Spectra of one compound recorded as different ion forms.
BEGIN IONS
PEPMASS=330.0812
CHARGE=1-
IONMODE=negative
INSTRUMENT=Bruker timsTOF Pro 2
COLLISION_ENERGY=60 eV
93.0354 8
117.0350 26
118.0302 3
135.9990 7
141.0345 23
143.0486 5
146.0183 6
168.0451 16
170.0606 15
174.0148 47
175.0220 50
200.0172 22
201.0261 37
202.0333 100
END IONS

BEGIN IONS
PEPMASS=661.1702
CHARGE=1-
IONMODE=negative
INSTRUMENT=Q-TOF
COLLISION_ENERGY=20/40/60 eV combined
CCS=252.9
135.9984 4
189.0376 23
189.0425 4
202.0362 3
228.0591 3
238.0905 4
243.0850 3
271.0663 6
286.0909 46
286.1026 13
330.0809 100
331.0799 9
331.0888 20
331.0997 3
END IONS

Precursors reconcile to 331.0885 from 330.0812 as [M-H]-, 331.0887 from 661.1702 as [2M-H]-.
1. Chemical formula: C17H17NO4S
2. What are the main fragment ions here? from the [M-H]- precursor, 202.0333 C11H8NOS-; 201.0261 C11H7NOS-; 200.0172 C11H6NOS-; 175.0220 C10H7OS-; 174.0148 C10H6OS-
3. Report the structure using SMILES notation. C1CC1(C(=O)O)C(=O)NCc1ccc(-c2ccc(OC)cc2)s1
